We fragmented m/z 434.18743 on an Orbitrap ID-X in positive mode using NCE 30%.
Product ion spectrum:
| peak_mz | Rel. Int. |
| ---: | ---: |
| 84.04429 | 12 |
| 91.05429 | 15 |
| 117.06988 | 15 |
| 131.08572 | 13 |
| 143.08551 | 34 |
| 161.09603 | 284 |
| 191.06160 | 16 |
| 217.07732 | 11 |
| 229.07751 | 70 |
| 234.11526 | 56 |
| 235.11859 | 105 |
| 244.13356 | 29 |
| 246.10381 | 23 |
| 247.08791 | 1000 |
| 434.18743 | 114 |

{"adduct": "[M+H]+", "neutral_mass": "433.1802", "fragments": "229.07751 C13H10FN2O+, 161.09603 C11H13O+, 143.08551 C11H11+", "formula": "C25H24FN3O3", "smiles": "O=C(N1CC(n2nc(-c3cccc(F)c3)ccc2=O)C1)C1(c2ccccc2)CCOCC1"}
